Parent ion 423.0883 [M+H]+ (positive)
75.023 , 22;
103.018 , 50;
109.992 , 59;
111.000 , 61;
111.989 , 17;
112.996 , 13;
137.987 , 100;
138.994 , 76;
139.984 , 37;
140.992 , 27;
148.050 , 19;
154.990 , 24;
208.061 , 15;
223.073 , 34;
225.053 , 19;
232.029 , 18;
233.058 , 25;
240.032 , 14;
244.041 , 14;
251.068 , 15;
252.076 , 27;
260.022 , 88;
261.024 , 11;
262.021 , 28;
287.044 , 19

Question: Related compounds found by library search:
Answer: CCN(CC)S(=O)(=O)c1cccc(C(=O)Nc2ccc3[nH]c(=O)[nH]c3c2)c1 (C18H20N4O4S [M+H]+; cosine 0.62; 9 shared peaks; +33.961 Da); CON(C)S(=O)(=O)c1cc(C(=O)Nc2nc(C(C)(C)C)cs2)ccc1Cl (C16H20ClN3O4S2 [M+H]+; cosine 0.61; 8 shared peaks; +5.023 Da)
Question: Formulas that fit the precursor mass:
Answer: C18H19ClN4O4S (-1.3 ppm), C13H21F2O11P (+4.9 ppm), C15H16FN8O2PS (-6.7 ppm), C19H18O11 (-9.2 ppm), C13H17ClF2N8O2S (-9.8 ppm); 285 CHNOPSFCl formulas within 10 ppm
Question: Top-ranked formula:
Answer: C18H19ClN4O4S
Question: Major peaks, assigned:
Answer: 138.994 C7H4ClO+; 111.000 C6H4Cl+; 103.018 C7H3O+
Question: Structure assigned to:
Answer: 4-chloro-3-(diethylsulfamoyl)-N-(2-oxo-2,3-dihydro-1H-1,3-benzodiazol-5-yl)benzamide
Question: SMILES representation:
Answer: N(C(=O)c1ccc(Cl)c(S(=O)(=O)N(CC)CC)c1)c1ccc2[nH]c(=O)[nH]c2c1
Question: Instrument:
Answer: Bruker timsTOF Pro 2
Question: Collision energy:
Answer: 60 eV
Question: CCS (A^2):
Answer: 206.8
